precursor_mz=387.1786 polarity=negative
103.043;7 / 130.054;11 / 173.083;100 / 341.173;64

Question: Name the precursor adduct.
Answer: [M+HCOO]-
Question: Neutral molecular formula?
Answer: C17H22N6O2
Question: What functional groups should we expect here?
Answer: lactam, urea, benzene ring
Question: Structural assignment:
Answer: Cc1nc(-c2cccc(NC(=O)NC(C)CN3CCCC3=O)c2)n[nH]1
Question: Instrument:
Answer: Orbitrap ID-X, MSn scans merged into one pseudo-MS2
Question: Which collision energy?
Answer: stepped or merged NCE 15/20/40/60
